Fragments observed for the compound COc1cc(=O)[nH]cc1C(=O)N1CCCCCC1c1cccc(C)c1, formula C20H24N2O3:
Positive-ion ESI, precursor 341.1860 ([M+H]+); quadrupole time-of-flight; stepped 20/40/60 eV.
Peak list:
s [> 30 %]: 341.187 [C20H25N2O3+], 152.035 [C7H6NO3+]
m [5–30 %]: 188.144 [C13H18N+], 154.051 [C7H8NO3+], 105.070 [C8H9+]
w [≤ 5 %]: 131.086 [C10H11+], 124.040 [C6H6NO2+], 108.044 [C6H6NO+]
